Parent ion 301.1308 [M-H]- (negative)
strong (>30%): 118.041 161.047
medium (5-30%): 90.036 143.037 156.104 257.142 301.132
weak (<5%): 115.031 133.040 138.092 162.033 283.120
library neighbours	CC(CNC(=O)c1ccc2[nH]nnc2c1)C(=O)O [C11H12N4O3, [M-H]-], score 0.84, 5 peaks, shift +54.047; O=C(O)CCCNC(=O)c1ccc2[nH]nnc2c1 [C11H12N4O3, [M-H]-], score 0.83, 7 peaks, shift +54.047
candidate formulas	C15H18N4O3 (+0.6 ppm), C10H21F3N4OS (-2.5 ppm), C9H20F2N4O5 (-6.9 ppm), C15H23FO3S (+9.5 ppm); 34 CHNOPSFCl formulas within 10 ppm
formula	C15H18N4O3
fragments	283.120 C15H15N4O2-, 257.142 C14H17N4O-, 161.047 C7H5N4O-, 156.104 C8H14NO2-, 143.037 C7H3N4-, 118.041 C6H4N3-
neutral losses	H2O (water) to 283.120; CO2 (carbon dioxide) to 257.142
smiles	CC1(NC(=O)c2ccc3[nH]nnc3c2)CCCCC1C(=O)O
instrument	Bruker timsTOF Pro 2
collision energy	40 eV
ccs	174.4
